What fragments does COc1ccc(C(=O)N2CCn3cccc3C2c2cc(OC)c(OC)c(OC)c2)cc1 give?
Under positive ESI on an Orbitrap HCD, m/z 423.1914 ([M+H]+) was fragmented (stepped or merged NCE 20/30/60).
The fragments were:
m/z          Relative
-------------------------
95.0488      52
125.0594     43
135.0439     999
178.0863     144
246.1126     80
255.1129     187
272.1283     69
423.1912     140
